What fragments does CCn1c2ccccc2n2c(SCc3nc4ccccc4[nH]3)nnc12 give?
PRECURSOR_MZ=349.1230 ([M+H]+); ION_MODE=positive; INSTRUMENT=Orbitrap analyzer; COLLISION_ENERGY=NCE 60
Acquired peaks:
strong (>30%): 131.060 [C8H7N2+]
medium (5-30%): 187.098 [C10H11N4+] 219.070 [C10H11N4S+] 160.087 104.049
weak (<5%): 133.063 163.033 [C8H7N2S+] 119.060 [C7H7N2+]
